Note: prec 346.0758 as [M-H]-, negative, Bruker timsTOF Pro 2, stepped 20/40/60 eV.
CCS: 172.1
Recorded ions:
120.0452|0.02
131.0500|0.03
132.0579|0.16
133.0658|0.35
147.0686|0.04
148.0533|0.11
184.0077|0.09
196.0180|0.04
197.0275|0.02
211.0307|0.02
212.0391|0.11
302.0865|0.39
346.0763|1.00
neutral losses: CO2 (carbon dioxide) to 302.0865
formula: C17H17NO5S
smiles: O=C(O)c1cccc(CNS(=O)(=O)c2ccc3c(c2)CCCO3)c1
